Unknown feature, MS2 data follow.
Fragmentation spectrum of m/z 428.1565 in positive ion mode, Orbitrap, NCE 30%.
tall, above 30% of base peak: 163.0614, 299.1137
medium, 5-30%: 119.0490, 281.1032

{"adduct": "[M+H]+", "formula": "C20H21N5O6", "name": "(2S)-2-[[4-[2-(4-hydroxy-2-imino-1,7-dihydropyrrolo[2,3-d]pyrimidin-5-yl)ethyl]benzoyl]amino]pentanedioic acid", "smiles": "Nc1nc(=O)c2c(CCc3ccc(C(=O)NC(CCC(=O)O)C(=O)O)cc3)c[nH]c2[nH]1"}
